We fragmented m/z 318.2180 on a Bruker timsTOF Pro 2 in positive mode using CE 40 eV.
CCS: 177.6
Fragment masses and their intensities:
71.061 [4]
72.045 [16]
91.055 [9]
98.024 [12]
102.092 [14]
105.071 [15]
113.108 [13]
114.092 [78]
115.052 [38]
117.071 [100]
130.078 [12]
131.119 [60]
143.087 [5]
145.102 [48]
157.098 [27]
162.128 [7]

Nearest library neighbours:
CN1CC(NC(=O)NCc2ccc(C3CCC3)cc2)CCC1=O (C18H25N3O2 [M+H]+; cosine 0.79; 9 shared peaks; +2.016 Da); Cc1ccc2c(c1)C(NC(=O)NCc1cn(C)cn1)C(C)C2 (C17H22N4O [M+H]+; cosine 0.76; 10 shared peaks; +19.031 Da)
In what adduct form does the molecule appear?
[M+H]+
Neutral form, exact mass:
317.2103
Formula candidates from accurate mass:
C11H27N9S (-0.9 ppm), C18H27N3O2 (+1.2 ppm), C13H28ClN7 (+3.9 ppm); 12 CHNOPSFCl formulas within 10 ppm
What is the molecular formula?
C18H27N3O2
Structure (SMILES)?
Cc1ccccc1C1(CNC(=O)NCCC(=O)NC(C)C)CC1
Compound:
3-[({[1-(2-methylphenyl)cyclopropyl]methyl}carbamoyl)amino]-N-(propan-2-yl)propanamide
